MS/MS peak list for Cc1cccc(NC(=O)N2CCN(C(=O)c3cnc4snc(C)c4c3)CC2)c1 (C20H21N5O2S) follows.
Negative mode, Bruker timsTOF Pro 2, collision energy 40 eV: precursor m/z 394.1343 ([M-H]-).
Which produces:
(149.0178 100)|(261.0815 18)|(123.0014 9)|(81.9748 3)
